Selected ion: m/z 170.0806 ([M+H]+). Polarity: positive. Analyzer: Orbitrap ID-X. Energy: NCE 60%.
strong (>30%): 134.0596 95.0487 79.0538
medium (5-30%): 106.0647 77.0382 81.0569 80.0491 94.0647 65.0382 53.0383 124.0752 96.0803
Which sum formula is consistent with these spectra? C8H11NO3
Library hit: pyridoxine
Compound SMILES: Cc1ncc(CO)c(CO)c1O
